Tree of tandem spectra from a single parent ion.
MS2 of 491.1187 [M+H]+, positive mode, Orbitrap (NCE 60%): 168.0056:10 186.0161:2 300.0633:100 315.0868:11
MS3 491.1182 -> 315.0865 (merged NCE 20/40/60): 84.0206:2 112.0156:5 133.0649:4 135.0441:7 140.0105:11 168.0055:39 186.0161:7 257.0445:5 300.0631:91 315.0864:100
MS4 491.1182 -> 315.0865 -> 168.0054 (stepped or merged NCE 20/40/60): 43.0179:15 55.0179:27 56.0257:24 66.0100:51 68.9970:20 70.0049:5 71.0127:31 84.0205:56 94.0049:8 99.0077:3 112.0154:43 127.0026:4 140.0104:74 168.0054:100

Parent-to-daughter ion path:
C23H23O12+ -(C6H8O6)-> C17H15O6+
FORMULA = C23H22O12
NP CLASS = Shikimates and Phenylpropanoids > Flavonoids > Flavones
SMILES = COc1ccc(-c2cc(=O)c3c(O)c(OC)c(OC4OC(C(=O)O)C(O)C(O)C4O)cc3o2)cc1
NAME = Comanthoside B
